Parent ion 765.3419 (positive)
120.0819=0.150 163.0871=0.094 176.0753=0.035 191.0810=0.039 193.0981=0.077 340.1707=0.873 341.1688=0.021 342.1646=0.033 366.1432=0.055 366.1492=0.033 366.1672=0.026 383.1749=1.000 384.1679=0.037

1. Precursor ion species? [2M+H]+
2. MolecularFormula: C17H26N4O4S
3. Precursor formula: C34H53N8O8S2+
4. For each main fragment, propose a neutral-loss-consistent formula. 383.1749 C17H27N4O4S+, 191.0810 C10H11N2O2+, 176.0753 C7H14NO2S+, 163.0871 C9H11N2O+, 120.0819 C8H10N+
5. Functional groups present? amide, sulfonamide, urea, benzene ring, piperidine
6. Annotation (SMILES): CCS(=O)(=O)N1CCC(NC(=O)C(Cc2ccccc2)NC(N)=O)CC1
7. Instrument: Bruker timsTOF Pro 2
8. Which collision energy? 20/40/60 eV combined
9. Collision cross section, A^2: 261.2
